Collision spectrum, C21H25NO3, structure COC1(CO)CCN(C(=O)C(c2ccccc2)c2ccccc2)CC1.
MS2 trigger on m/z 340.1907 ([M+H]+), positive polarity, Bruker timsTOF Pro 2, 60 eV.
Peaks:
152.0624 (999), 167.0859 (948, C13H11+), 165.0704 (941, C13H9+), 96.0810 (138, C6H10N+), 151.0546 (89), 91.0545 (59, C7H7+), 141.0701 (46), 128.0623 (45), 114.0917 (37, C6H12NO+), 85.0649 (26, C5H9O+), 81.0573 (23, C5H7N+), 67.0543 (20, C5H7+)
Ion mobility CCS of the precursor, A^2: 181.1
